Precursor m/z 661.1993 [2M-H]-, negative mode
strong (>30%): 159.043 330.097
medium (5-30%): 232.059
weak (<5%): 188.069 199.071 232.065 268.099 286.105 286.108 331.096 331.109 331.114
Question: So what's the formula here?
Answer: C15H16F3NO4
Question: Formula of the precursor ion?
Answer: C30H31F6N2O8-
Question: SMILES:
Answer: N(CC(=O)O)(Cc1ccc(C(F)(F)F)cc1)C(=O)C1CCOC1
Question: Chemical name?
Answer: 2-[1-(oxolan-3-yl)-N-{[4-(trifluoromethyl)phenyl]methyl}formamido]acetic acid
Question: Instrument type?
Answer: Bruker timsTOF Pro 2
Question: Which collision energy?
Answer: 40 eV
Question: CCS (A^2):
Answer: 249.4
